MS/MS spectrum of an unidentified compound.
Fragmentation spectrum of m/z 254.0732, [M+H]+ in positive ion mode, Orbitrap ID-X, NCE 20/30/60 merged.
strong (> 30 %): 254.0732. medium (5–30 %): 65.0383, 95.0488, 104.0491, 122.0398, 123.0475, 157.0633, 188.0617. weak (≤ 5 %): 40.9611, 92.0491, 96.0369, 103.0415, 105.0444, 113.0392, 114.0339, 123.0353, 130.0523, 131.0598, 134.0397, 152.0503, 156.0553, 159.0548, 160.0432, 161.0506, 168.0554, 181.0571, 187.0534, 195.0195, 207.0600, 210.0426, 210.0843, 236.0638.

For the [M+H]+ case the neutral comes to 254.0732 - 1.0073 = 253.0659 Da.
Of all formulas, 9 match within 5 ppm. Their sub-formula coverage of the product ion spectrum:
C11H9F2N3O2 -1.4 ppm, 93%
C6H10ClF2N7 +2.0 ppm, 71%
C14H8FN3O +3.1 ppm, 88%
C12H13FNO2P -3.4 ppm, 73%
m/z 210.0843 -> C10H10F2N3+ (from C11H9F2N3O2); no match within C14H8FN3O.
Chosen: C11H9F2N3O2. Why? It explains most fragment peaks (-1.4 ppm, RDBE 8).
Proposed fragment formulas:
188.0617 C10H7FN3+, loss of CH3FO2
157.0633 C9H7N3+, loss of C2H3F2O2
Suggested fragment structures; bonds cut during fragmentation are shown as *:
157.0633 *c1cc2nc(C3CC3)cc(*)n2n1
On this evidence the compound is 5-cyclopropyl-7-(difluoromethyl)pyrazolo[1,5-a]pyrimidine-2-carboxylic acid (C11H9F2N3O2), SMILES O=C(O)c1cc2nc(C3CC3)cc(C(F)F)n2n1.
